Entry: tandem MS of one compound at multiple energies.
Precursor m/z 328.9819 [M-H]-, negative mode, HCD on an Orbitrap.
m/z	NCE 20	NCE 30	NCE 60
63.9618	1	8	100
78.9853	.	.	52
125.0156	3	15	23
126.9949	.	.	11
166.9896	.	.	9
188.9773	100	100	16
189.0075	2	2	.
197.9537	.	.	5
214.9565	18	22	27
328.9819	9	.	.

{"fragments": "214.9565 C8H4ClO3S-; 78.9853 CH3O2S-; 63.9618 O2S-", "formula": "C12H11ClN2O3S2", "smiles": "Cc1csc(NC(=O)CS(=O)(=O)c2ccc(Cl)cc2)n1"}
